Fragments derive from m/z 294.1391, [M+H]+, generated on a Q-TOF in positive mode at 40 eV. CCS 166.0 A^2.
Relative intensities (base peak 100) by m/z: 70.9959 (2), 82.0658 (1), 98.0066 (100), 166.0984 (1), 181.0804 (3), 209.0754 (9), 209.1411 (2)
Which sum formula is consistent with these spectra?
C13H19N5OS
2D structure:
c1(C2CCN(Cc3cncs3)CC2)nc(N(C)C)no1
